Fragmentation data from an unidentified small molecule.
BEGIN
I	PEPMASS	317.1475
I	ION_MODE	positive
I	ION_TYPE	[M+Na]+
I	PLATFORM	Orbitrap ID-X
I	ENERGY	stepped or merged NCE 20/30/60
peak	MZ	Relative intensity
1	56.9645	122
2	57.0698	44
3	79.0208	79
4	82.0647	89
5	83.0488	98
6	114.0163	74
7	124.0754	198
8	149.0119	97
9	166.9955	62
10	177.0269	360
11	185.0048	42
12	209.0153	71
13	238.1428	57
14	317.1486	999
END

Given [M+Na]+, one obtains M = 317.1475 - 22.9892 = 294.1583 Da.
A 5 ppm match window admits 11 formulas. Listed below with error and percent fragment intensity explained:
C15H22N2O4 +1.1 ppm, 66%
C13H24F2N2OS +1.8 ppm, 66%
C10H23ClN6O2 +4.0 ppm, 54%
Parsimony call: C15H22N2O4 (+1.1 ppm, RDBE 6) beats C13H24F2N2OS, which covers the fragments equally but needs more heteroatom kinds.
Interpretation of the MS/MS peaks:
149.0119 C8H2N2Na+, loss of C7H20O4
124.0754 C7H10NO+, loss of C8H12NNaO3
83.0488 C5H7O+, loss of C10H15N2NaO3
82.0647 C5H8N+, loss of C10H14NNaO4
57.0698 C4H9+, loss of C11H13N2NaO4; butyl cation
Structure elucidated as CCOCC(=O)N1CC(OC)CC1COc1cccnc1; its formula is C15H22N2O4.
